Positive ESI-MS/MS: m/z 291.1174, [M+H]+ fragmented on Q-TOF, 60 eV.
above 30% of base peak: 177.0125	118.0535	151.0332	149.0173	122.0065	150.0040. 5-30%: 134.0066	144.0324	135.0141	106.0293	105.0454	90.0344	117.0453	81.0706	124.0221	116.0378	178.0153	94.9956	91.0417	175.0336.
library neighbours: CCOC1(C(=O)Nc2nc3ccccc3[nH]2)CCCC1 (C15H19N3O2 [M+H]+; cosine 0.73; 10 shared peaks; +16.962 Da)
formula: C15H18N2O2S
rdbe: 8
name: N-(1,2-benzothiazol-5-yl)-2-(1-hydroxycyclohexyl)acetamide
smiles: O=C(CC1(O)CCCCC1)Nc1ccc2sncc2c1
